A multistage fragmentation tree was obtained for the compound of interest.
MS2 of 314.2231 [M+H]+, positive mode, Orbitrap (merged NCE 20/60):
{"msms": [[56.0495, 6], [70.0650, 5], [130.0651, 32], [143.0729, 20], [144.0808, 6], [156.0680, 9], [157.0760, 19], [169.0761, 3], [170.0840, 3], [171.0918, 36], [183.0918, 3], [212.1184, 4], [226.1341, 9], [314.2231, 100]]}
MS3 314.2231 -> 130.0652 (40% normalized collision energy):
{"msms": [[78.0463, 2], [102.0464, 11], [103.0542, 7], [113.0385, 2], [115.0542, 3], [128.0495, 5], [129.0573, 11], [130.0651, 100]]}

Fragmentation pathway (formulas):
C19H28N3O+ -(C10H20N2O)-> C9H8N+
Top-ranked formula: C19H27N3O. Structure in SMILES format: CC(C)(C)C(O)CN1CCN(c2ccnc3ccccc23)CC1.
